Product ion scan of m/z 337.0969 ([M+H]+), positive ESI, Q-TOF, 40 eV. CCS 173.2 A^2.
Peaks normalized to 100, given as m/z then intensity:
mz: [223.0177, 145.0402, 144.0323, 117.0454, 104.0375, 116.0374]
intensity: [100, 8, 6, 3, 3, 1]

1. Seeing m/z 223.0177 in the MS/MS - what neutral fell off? C5H10N2O
2. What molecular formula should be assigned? C14H16N4O4S
3. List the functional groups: amide; sulfone; pyridine; pyrrolidine; imidazole
4. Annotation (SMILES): CS(=O)(=O)c1nc(C(=O)N2CCC(C(N)=O)C2)c2ccccn12
